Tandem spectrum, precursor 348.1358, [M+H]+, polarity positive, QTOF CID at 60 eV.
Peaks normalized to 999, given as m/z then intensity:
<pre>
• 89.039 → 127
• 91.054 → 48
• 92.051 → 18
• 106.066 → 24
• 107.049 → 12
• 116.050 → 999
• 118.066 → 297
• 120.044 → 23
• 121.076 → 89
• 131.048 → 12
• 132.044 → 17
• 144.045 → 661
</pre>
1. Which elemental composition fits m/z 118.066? C8H8N+
2. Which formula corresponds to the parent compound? C20H17N3O3
3. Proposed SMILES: c1(CN2C(=O)CCC2=O)ccc(NC(=O)c2cc3ccccn3c2)cc1
